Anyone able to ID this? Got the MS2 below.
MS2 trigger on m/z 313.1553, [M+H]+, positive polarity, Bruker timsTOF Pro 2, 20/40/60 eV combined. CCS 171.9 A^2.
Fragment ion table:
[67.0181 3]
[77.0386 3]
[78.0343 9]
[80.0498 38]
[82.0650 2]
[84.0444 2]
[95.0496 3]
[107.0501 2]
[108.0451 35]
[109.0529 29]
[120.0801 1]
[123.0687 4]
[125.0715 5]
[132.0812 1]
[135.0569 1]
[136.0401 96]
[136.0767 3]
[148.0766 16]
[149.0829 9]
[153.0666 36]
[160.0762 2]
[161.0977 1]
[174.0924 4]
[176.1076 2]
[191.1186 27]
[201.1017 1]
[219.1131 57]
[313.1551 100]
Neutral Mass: 312.1474
Precursor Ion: C18H21N2O3+
Fragments: 219.1131 C12H15N2O2+, 136.0401 C7H6NO2+, 80.0498 C5H6N+
Formula: C18H20N2O3
Rdbe: 10
Groups: amide, benzene ring, pyridine
Smiles: Cn1ccc(C(=O)NC2CCCC2Oc2ccccc2)cc1=O
Name: 1-methyl-2-oxo-N-(2-phenoxycyclopentyl)-1,2-dihydropyridine-4-carboxamide
